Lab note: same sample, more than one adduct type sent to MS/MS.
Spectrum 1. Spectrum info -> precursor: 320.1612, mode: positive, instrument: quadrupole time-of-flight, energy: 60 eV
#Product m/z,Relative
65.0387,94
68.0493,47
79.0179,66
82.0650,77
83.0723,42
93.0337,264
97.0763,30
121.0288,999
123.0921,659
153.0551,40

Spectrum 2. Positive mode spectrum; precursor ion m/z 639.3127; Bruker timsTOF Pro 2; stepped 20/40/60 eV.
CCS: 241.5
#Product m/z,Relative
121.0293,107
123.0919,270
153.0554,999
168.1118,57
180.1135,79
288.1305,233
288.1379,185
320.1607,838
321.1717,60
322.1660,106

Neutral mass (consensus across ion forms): 319.1539 from 320.1612 as [M+H]+, 319.1527 from 639.3127 as [2M+H]+
- Which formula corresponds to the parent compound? C16H21N3O4
- Peak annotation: from the [2M+H]+ precursor, 320.1607 C16H22N3O4+, 180.1135 C9H14N3O+, 153.0554 C8H9O3+, 123.0919 C7H11N2+, 121.0293 C7H5O2+
- Propose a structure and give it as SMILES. COC(=O)c1cc(CNC(=O)C(C)c2c(C)n[nH]c2C)oc1C
